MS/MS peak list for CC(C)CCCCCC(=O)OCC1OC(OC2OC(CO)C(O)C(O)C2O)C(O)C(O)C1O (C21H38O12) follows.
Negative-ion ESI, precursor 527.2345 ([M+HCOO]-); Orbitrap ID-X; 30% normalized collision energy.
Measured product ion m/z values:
157.123 100 C9H17O2-
323.097 91 C12H19O10-
87.008 26 C3H3O3-
101.024 21 C4H5O3-
143.035 13 C6H7O4-
89.024 7 C3H5O3-
161.045 5 C6H9O5-
113.024 5 C5H5O3-
